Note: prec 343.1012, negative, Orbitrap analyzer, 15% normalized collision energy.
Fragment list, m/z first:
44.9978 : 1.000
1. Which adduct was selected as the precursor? [M+HCOO]-
2. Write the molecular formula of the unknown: C13H13F3N4O
3. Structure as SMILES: CCC(=O)NCc1cn(-c2cccc(C(F)(F)F)c2)nn1
